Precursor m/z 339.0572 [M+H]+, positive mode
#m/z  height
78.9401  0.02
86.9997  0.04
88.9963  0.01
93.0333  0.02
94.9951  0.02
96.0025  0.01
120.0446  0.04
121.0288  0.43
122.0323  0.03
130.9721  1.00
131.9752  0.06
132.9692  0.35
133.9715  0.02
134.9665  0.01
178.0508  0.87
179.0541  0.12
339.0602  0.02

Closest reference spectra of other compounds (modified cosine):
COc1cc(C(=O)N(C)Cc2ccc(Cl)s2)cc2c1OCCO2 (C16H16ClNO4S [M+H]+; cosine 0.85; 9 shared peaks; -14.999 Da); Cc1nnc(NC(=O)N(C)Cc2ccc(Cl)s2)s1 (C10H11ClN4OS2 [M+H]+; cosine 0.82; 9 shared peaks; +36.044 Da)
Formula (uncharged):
C15H15ClN2O3S
Write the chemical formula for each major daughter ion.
178.0508 C9H8NO3+; 130.9721 C5H4ClS+; 121.0288 C7H5O2+; 120.0446 C7H6NO+
Mass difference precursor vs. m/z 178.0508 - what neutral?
C6H8ClNS
Proposed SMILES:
CN(Cc1ccc(Cl)s1)C(=O)c1ccc(OCC(N)=O)cc1
Record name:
4-(carbamoylmethoxy)-N-[(5-chlorothiophen-2-yl)methyl]-N-methylbenzamide
Which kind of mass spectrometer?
Bruker timsTOF Pro 2
Collision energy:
20/40/60 eV combined
Collision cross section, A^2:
180.4
